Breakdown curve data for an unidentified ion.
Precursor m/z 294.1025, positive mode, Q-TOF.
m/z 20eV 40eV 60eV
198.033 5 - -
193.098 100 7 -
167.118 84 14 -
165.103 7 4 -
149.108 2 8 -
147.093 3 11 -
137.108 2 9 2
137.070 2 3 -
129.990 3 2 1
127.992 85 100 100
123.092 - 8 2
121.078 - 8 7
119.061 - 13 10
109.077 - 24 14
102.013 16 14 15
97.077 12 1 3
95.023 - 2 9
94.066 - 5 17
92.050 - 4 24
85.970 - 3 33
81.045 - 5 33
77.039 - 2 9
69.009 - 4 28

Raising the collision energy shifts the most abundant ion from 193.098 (C10H13N2O2+) to 127.992 (C3H2N3OS+).
Question: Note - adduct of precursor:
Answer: [M+H]+
Question: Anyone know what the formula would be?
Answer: C12H15N5O2S
Question: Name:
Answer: (2S,3S)-2-(1-ethyl-1H-pyrazol-4-yl)-N-(1,3,4-thiadiazol-2-yl)oxolane-3-carboxamide
Question: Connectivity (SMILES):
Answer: CCn1cc(C2OCCC2C(=O)Nc2nncs2)cn1
